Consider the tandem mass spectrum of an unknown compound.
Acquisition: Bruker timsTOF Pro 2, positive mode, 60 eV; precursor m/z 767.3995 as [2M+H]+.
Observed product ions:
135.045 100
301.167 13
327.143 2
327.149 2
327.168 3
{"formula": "C20H25N5O3", "smiles": "COc1ccc(C(=O)Nc2c[nH]nc2C2CCCN(C(=O)NC3CC3)C2)cc1", "name": "N-cyclopropyl-3-[4-(4-methoxybenzamido)-1H-pyrazol-3-yl]piperidine-1-carboxamide"}
